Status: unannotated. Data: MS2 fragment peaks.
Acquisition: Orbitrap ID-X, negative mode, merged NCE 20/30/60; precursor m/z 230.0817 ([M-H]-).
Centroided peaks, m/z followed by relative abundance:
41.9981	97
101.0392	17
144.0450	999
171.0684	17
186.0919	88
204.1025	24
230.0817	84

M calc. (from [M-H]-): 230.0817 + 1.0073 = 231.0890 Da
5 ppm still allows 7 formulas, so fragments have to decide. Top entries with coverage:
C8H14ClN5O +1.2 ppm, 90%
C7H14N5O2P +2.0 ppm, 91%
C13H13NO3 -2.5 ppm, 98%
C5H15ClFN5O2 -3.7 ppm, 89%
C6H10FN7O2 +4.2 ppm, 91%
Formula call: C13H13NO3 | -2.5 ppm | RDBE 8
Assign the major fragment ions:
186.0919 C12H12NO-, loss of carbon dioxide (CO2)
144.0450 C9H6NO-, loss of C4H6O2
41.9981 CNO-, loss of C12H12O2; cyanate
Portions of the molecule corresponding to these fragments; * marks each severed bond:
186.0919 *c1cn(C(C)C)c(=O)c2ccccc12
144.0450 *c1cn(*)c(=O)c2ccccc12
Identified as CC(C)n1cc(C(=O)O)c2ccccc2c1=O (molecular formula C13H13NO3).
